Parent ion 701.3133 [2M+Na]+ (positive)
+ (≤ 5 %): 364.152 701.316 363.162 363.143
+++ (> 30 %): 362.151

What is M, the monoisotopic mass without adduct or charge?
339.1617
Formula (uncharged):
C16H25N3O3S
Which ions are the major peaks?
362.151 C16H25N3NaO3S+
Which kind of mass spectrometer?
Bruker timsTOF Pro 2
Energy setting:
20 eV
CCS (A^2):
265.4
